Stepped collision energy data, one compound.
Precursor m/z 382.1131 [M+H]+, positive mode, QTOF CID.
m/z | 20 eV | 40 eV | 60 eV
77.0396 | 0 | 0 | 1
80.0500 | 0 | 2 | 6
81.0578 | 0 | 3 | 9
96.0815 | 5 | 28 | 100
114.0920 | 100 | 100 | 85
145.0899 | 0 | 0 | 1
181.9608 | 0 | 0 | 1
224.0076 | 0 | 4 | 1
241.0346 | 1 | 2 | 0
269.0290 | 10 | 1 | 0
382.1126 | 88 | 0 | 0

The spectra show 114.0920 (C6H12NO+) as the strongest signal at low energy, with 96.0815 (C6H10N+) taking its place at high energy.
Fragments	114.0920 C6H12NO+; 96.0815 C6H10N+
Formula	C17H24BrN3O2
Smiles	CN1CC(O)CC1(C)C(=O)NC1CCN(c2ccccc2Br)C1
Name	N-[1-(2-bromophenyl)pyrrolidin-3-yl]-4-hydroxy-1,2-dimethylpyrrolidine-2-carboxamide
